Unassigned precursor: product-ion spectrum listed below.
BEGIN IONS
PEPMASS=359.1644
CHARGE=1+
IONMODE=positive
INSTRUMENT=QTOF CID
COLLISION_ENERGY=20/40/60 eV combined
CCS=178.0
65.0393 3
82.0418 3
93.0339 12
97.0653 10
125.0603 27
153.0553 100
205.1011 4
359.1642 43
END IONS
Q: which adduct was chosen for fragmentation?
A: [M+H]+
Q: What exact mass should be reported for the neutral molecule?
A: 358.1562
Q: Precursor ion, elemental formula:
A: C16H27N2O5S+
Q: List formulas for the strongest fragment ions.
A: 153.0553 C8H9O3+; 125.0603 C7H9O2+; 97.0653 C6H9O+; 93.0339 C6H5O+; 82.0418 C5H6O+
Q: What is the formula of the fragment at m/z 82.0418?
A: C5H6O+
Q: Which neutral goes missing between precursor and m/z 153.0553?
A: C8H18N2O2S
Q: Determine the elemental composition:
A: C16H26N2O5S
Q: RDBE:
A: 5
Q: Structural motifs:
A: ester; methoxy; tertiary amine; sulfonamide; piperidine; furan
Q: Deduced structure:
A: COC(=O)c1oc(CN2CCCCC2CCNS(C)(=O)=O)cc1C
